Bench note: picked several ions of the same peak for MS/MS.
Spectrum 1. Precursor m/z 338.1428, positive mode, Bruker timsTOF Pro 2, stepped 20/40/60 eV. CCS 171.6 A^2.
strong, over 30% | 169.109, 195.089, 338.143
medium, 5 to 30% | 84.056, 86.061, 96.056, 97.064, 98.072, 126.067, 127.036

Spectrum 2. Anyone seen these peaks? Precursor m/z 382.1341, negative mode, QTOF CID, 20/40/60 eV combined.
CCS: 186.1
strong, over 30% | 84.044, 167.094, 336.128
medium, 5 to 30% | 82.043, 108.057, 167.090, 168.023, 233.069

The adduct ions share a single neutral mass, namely 337.1355 from 338.1428 as [M+H]+; 337.1359 from 382.1341 as [M+HCOO]-.
1. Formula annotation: C15H17F2N5O2
2. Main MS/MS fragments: from the [M+H]+ precursor, 195.089 C8H11N4O2+, 127.036 C7H5F2+, 98.072 C4H8N3+, 86.061 C4H8NO+, 84.056 C3H6N3+
3. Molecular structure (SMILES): Cn1cnnc1C1CN(C(=O)NCc2cc(F)ccc2F)CCO1
4. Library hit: N-[(2,5-difluorophenyl)methyl]-2-(4-methyl-4H-1,2,4-triazol-3-yl)morpholine-4-carboxamide
